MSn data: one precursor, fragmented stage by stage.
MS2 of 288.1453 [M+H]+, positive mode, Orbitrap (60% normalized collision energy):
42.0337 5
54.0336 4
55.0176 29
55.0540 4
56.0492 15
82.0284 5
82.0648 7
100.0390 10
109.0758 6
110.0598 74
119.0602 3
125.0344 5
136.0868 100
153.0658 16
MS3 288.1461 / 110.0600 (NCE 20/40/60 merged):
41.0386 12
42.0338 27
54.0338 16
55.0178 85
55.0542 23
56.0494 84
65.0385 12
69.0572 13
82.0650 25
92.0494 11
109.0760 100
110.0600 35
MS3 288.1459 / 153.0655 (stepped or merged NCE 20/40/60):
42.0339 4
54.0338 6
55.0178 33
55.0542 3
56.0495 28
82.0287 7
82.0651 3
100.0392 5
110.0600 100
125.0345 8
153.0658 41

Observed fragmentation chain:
C14H18N5O2+, minus C7H9N3 gives C7H9N2O2+
{"formula": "C14H17N5O2", "smiles": "CCn1cc(CNc2ncnc3c2CCC3)c(=O)[nH]c1=O"}
